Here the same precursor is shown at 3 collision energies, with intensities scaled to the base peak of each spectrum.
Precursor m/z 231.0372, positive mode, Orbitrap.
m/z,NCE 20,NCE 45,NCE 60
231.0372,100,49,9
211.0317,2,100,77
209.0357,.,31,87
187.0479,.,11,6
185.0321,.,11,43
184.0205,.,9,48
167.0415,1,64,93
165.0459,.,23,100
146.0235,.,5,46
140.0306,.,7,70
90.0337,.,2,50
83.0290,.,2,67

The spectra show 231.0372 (C9H6F3N2O2+) as the strongest signal at low energy, with 165.0459 (C8H6FN2O+) taking its place at high energy.
1. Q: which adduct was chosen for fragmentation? [M+H]+
2. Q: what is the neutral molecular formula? C9H5F3N2O2
3. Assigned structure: O=C(O)c1ccc2nc(C(F)(F)F)[nH]c2c1
